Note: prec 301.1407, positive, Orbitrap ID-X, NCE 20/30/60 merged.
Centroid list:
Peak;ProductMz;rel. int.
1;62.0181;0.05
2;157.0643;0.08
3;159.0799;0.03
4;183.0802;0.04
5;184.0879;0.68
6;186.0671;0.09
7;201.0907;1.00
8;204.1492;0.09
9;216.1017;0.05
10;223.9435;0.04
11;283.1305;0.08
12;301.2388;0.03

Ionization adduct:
[M+H]+
Based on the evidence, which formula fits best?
C14H16N6O2
Elucidated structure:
CC(O)c1ccc(-c2ccc(CNn3nnnc3N)o2)cc1
